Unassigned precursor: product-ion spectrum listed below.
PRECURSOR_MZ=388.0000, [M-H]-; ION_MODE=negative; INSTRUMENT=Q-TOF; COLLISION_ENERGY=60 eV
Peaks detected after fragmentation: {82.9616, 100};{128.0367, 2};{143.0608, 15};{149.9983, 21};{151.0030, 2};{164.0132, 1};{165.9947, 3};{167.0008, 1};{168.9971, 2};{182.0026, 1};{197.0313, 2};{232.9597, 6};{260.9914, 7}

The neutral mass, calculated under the [M-H]- assumption, is 388.0000 + 1.0073 = 389.0073 Da.
Entry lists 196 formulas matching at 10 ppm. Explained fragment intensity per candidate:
C12H7ClF3N7OS -0.2 ppm, 100%
C11H7F3N7O2PS +0.3 ppm, 100%
C14H13ClFN3O3S2 +0.5 ppm, 100%
C11H8FN5O8S -1.2 ppm, 100%
C14H11Cl2F2N5S -1.9 ppm, 100%
Fragments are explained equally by C14H13ClFN3O3S2 and C11H8FN5O8S; identified formula C14H13ClFN3O3S2 (+0.5 ppm, RDBE 9).
Can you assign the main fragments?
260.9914 C9H7ClFN2O2S-, loss of C5H5NOS
232.9597 C7H3ClFN2O2S-, loss of C7H9NOS
Which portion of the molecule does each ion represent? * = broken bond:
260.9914 *Nc1cc(S(=O)(=O)NC2CC2)c(Cl)cc1F
Conclusion: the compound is O=C(Cc1cscn1)Nc1cc(S(=O)(=O)NC2CC2)c(Cl)cc1F, formula C14H13ClFN3O3S2.
